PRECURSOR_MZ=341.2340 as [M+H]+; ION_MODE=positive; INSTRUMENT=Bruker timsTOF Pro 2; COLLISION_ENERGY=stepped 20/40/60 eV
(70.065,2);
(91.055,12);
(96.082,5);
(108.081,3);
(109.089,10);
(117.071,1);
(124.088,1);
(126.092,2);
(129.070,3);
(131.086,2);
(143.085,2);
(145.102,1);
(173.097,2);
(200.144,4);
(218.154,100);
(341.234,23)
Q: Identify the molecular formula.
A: C20H28N4O
Q: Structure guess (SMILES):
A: OCC1(Cc2ccccc2)CCN(Cc2nnc3n2CCCC3)CC1
